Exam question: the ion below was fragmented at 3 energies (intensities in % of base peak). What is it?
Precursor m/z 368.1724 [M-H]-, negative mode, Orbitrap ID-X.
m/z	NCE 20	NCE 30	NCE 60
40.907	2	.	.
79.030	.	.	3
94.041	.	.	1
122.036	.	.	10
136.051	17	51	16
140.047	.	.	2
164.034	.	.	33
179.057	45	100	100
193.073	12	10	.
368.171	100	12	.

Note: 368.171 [C19H22N5O3-] is the top peak at low CE, replaced by 179.057 [C7H7N4O2-] once the energy is high.
Formula:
C19H23N5O3
Resolved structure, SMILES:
CCC(C)c1ccc(NC(=O)Cn2cnc3c2c(=O)n(C)c(=O)n3C)cc1
